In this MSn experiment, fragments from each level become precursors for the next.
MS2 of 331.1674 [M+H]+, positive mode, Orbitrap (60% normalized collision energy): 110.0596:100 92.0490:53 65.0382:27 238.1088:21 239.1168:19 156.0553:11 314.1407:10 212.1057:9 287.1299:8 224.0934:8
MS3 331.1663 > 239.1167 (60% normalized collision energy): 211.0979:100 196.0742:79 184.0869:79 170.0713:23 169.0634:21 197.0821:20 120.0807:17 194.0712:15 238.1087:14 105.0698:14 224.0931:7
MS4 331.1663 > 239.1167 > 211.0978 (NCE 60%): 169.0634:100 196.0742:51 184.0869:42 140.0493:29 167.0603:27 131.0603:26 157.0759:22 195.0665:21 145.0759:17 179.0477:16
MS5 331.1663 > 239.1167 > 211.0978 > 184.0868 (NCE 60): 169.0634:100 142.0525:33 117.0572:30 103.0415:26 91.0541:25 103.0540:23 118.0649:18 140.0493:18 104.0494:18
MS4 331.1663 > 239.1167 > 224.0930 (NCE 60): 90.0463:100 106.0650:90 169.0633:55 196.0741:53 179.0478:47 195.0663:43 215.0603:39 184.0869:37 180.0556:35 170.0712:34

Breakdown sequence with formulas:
C19H19N6+ -(C6H6N)-> C13H13N5+ -(CH2N)-> C12H11N4+ -(CHN)-> C11H10N3+
C19H19N6+ -(C6H6N)-> C13H13N5+ -(CH3)-> C12H10N5+
Candidate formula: C19H18N6. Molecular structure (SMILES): Cc1ccc(-n2ncc3c(NCc4ccccn4)ncnc32)cc1C.
